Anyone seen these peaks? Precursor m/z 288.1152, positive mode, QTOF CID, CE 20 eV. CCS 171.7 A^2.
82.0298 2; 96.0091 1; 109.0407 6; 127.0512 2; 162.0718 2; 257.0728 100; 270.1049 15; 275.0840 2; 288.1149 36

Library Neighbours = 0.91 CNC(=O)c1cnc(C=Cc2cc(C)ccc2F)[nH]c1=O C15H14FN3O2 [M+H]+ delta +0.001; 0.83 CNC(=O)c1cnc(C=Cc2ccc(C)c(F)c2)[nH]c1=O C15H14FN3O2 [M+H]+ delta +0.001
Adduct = [M+H]+
Candidate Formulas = C10H17F4N3S (0.0 ppm), C9H20Cl2FN5 (-0.2 ppm), C15H14FN3O2 (+3.2 ppm), C15H17N3OS (-4.6 ppm); 29 CHNOPSFCl formulas within 10 ppm
Formula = C15H14FN3O2
Precursor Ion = C15H15FN3O2+
Fragments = 270.1049 C15H13FN3O+; 257.0728 C14H10FN2O2+
Neutral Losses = H2O (water) to 270.1049; CH5N (methylamine) to 257.0728
Smiles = n1cc(C(=O)NC)c(=O)[nH]c1C=Cc1ccc(F)c(C)c1
Name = 2-[2-(4-fluoro-3-methylphenyl)ethenyl]-N-methyl-6-oxo-1,6-dihydropyrimidine-5-carboxamide
